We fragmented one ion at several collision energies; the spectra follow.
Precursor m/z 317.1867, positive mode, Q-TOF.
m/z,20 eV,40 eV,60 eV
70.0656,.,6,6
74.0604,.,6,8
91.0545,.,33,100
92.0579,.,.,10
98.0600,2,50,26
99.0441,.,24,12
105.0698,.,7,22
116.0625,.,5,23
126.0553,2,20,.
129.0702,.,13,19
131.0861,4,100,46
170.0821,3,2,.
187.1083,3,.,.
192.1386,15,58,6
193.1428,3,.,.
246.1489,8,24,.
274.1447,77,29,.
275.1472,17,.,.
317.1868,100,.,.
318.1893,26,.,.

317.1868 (C18H25N2O3+) is most intense at low collision energy but is overtaken by 91.0545 (C7H7+) at high collision energy.
1. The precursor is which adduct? [M+H]+
2. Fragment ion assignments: 274.1447 C16H20NO3+; 246.1489 C15H20NO2+; 192.1386 C12H18NO+; 131.0861 C10H11+; 129.0702 C10H9+; 126.0553 C6H8NO2+; 116.0625 C9H8+; 105.0698 C8H9+
3. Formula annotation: C18H24N2O3
4. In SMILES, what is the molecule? CN1CC(C(=O)N2CCOC(CCc3ccccc3)C2)CC1=O
5. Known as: 1-methyl-4-[2-(2-phenylethyl)morpholine-4-carbonyl]pyrrolidin-2-one
